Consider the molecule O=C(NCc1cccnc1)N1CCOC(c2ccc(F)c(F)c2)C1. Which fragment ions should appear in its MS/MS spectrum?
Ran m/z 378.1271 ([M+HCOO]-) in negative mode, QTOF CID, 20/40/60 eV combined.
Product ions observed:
strong (>30%): 158.0608 168.0625 198.0737
medium (5-30%): 113.0220 176.0827 332.1247
weak (<5%): 146.0499 169.0425
CCS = 186.3
